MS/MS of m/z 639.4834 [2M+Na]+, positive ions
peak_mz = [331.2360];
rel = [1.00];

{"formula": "C18H32N2O2", "instrument": "Bruker timsTOF Pro 2", "collision_energy": "40 eV", "ccs": "271.3"}
